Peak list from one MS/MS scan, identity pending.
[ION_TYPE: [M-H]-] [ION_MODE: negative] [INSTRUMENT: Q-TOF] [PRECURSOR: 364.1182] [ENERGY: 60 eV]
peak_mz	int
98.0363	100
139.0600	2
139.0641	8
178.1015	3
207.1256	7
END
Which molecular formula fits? C16H20ClN5O3. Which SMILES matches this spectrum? Cn1c(C2C(C3CC3)CCN2C(=O)NCc2ccc(Cl)o2)n[nH]c1=O.
